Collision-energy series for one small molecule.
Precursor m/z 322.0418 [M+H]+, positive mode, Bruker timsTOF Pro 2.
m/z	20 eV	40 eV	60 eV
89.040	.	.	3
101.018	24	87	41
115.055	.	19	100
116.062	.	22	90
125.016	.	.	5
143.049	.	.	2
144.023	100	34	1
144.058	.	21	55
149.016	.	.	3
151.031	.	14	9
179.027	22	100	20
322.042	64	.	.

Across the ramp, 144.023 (C4H6N3OS+) is the base peak at the low end and 115.055 (C9H7+) at the high end.
{"fragments": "179.027 C10H8ClO+, 151.031 C9H8Cl+, 144.023 C4H6N3OS+, 116.062 C9H8+, 115.055 C9H7+, 101.018 C3H5N2S+", "formula": "C14H12ClN3O2S", "name": "N-[1-(5-chloro-1-benzofuran-2-yl)ethyl]-4-methyl-1,2,3-thiadiazole-5-carboxamide", "smiles": "c1c(C(C)NC(=O)c2snnc2C)oc2ccc(Cl)cc12"}
